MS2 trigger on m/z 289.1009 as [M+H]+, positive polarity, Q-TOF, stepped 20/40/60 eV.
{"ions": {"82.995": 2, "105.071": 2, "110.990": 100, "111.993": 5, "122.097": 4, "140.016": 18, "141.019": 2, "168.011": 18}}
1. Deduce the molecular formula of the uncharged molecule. C15H16N2O2S
2. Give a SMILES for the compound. c1ccc(C)c(NC(=O)CNC(=O)c2cccs2)c1C
